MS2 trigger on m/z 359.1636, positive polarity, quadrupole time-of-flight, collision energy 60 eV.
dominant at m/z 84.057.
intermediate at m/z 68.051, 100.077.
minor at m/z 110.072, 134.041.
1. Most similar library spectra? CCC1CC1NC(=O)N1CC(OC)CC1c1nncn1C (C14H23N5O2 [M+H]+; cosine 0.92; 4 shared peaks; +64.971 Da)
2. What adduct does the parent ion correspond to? [M+H]+
3. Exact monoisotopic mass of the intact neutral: 358.1554
4. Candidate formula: C17H19FN6O2
5. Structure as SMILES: COC1CC(c2nncn2C)N(C(=O)NCc2ccc(C#N)c(F)c2)C1
